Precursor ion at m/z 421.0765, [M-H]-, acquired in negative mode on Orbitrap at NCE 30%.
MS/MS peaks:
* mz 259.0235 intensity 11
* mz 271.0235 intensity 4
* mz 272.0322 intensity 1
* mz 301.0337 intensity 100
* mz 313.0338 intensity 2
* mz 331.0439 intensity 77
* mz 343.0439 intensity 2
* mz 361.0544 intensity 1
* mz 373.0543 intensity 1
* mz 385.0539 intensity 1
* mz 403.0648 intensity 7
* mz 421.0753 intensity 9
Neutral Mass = 422.0849
Neutral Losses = H2O (water) to 403.0648, C6H10O5 (an anhydrohexose) to 259.0235
Formula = C19H18O11
Class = 1-benzopyrans
Groups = phenol; alcohol; benzene ring
Smiles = O=c1c2cc(O)c(O)cc2oc2cc(O)c(C3OC(CO)C(O)C(O)C3O)c(O)c12
Name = Mangiferin
Reported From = Mangifera indica, Salacia reticulata, Hypericum sampsonii, Hypericum perforatum and others
